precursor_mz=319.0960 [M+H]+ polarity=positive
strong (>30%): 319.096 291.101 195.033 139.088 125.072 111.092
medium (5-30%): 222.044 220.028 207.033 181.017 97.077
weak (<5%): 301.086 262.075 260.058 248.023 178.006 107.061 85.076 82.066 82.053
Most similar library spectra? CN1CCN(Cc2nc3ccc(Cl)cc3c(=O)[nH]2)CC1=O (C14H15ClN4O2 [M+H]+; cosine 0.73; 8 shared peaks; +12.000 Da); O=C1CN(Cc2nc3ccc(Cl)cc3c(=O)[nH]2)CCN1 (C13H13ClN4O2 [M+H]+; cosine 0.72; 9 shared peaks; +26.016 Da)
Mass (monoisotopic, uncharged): 318.0884
Formulas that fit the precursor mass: C15H15ClN4O2 (+1.2 ppm), C9H19FN2O7S (-3.1 ppm), C10H23O7PS (-4.7 ppm), C9H17ClF2N4O4 (-6.0 ppm), C9H20Cl2N4O4 (+8.1 ppm); 76 CHNOPSFCl formulas within 10 ppm
Neutral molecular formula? C15H15ClN4O2
Observed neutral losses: CO (carbon monoxide) to 291.101
What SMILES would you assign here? O=C1CN(Cc2nc3ccc(Cl)cc3c(=O)[nH]2)CC2(CC2)N1
Instrument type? Bruker timsTOF Pro 2
Energy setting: 20 eV
CCS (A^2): 174.5
